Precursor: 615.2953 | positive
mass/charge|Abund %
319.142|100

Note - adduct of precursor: [2M+Na]+
Q: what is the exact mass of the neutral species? 296.1525
Suggest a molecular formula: C18H20N2O2
Parent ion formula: C36H40N4NaO4+
Note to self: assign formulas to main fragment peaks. 319.142 C18H20N2NaO2+
Compute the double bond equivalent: 10
Instrument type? Bruker timsTOF Pro 2
Energy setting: 60 eV
Collision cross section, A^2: 256.7
